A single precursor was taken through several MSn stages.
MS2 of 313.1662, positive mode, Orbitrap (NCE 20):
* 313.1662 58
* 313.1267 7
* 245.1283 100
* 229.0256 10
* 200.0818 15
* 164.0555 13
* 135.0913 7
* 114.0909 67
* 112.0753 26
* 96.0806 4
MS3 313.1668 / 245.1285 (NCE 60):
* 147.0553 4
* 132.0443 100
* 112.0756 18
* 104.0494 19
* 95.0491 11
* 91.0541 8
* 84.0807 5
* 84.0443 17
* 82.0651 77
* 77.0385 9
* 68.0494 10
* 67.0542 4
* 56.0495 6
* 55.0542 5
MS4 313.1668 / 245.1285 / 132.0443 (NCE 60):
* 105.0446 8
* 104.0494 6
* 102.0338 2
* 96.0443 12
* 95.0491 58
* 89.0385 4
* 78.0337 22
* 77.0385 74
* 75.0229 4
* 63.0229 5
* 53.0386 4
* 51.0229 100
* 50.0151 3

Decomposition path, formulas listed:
C17H21N4O2+, minus C3H4N2 gives C14H17N2O2+, minus C6H11NO gives C8H6NO+
1. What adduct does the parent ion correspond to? [M+H]+
2. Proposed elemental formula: C17H20N4O2
3. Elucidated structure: O=C(Nc1cccc(Cn2cccn2)c1)N1C2CCC1COC2
